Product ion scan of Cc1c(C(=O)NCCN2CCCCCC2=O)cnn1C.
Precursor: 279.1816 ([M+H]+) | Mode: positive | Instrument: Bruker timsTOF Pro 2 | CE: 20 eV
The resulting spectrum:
97.076 6
123.056 100
139.124 71
140.107 25
166.098 5
183.113 11
261.171 2
279.182 14
CCS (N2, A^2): 166.8
